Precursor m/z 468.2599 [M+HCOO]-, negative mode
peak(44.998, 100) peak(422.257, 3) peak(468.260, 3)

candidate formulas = C22H32F3N5 (+1.7 ppm), C16H37N7O4S (-2.5 ppm), C24H33N5O2 (-4.1 ppm); 21 CHNOPSFCl formulas within 5 ppm
formula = C24H33N5O2
fragments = 422.257 C24H32N5O2-
neutral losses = CH2O2 (formic acid from the adduct) to 422.257
name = 1-[6-(4-METHYLPHENYL)PYRIDAZIN-3-YL]-N-[3-(MORPHOLIN-4-YL)PROPYL]PIPERIDINE-3-CARBOXAMIDE
smiles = Cc1ccc(-c2ccc(N3CCCC(C(=O)NCCCN4CCOCC4)C3)nn2)cc1
instrument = Orbitrap ID-X
collision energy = 15% (normalized)
